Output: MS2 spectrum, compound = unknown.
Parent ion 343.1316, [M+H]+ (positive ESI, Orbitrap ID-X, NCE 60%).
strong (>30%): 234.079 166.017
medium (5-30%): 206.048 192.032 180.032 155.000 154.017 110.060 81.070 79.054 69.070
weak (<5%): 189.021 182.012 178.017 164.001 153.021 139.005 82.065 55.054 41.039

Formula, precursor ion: C18H20ClN4O+
Main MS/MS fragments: 234.079 C12H13ClN3+; 206.048 C10H9ClN3+; 180.032 C8H7ClN3+; 166.017 C7H5ClN3+; 110.060 C6H8NO+; 81.070 C6H9+; 79.054 C6H7+; 69.070 C5H9+
Deduce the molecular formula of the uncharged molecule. C18H19ClN4O
Unsaturation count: 11
Substructures: aniline nitrogen; nitrile; pyridine; piperidine; aryl chloride
Structure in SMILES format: O(CC1CCN(c2ncc(C#N)cc2Cl)CC1)c1ccnc(C)c1
